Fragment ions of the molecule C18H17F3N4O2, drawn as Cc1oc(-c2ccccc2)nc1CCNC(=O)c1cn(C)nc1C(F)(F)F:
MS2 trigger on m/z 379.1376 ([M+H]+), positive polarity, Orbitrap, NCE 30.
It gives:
(379.1381, 0.03) <C18H18F3N4O2+>
(276.0961, 0.02)
(186.0915, 1.00) <C12H12NO+>
(177.0273, 0.14) <C6H4F3N2O+>
(104.0495, 0.03)
(83.0491, 0.32)
